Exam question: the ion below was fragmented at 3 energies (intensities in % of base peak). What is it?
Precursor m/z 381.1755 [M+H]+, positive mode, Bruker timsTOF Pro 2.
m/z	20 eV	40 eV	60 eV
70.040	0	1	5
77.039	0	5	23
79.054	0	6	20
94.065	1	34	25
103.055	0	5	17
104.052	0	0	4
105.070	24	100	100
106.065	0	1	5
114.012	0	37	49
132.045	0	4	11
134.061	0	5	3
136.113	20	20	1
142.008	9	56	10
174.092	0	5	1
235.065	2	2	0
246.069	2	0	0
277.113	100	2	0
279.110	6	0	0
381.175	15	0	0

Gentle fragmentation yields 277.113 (C13H17N4OS+) as the main ion, while stronger fragmentation makes 105.070 (C8H9+) the main ion.
1. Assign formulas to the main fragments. 277.113 C13H17N4OS+; 142.008 C4H4N3OS+; 136.113 C9H14N+; 132.045 C8H6NO+; 114.012 C3H4N3S+; 105.070 C8H9+; 103.055 C8H7+; 94.065 C6H8N+
2. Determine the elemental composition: C21H24N4OS
3. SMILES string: c1(N(C(=O)CSc2nncn2C(C)c2ccccc2)C(C)C)ccccc1
